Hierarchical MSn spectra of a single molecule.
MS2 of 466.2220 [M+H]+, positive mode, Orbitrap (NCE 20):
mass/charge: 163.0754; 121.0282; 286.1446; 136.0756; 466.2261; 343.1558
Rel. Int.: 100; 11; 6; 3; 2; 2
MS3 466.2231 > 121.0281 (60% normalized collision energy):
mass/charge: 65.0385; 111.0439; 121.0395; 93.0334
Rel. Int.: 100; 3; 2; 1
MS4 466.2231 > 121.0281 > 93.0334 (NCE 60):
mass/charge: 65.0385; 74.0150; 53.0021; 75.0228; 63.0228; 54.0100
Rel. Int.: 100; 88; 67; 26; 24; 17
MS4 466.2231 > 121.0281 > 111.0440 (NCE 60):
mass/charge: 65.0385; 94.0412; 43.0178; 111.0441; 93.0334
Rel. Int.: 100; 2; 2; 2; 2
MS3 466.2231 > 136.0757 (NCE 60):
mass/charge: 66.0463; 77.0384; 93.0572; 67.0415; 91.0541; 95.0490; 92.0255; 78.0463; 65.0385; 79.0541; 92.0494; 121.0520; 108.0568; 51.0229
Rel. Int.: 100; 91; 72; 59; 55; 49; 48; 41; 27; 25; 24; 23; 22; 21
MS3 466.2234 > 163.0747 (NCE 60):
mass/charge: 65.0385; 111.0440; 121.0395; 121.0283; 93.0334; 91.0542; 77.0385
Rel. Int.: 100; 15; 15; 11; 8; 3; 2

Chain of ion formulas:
C27H32NO6+ -(C20H27NO4)-> C7H5O2+ -(CO)-> C6H5O+
C27H32NO6+ -(C19H22O5)-> C8H10NO+
C27H32NO6+ -(C17H21NO4)-> C10H11O2+
Predicted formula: C27H31NO6
Write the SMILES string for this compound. C(C)(C)Oc1ccc(C(=O)N(CC(O)COc2ccc(OC)cc2)c2ccc(OC)cc2)cc1
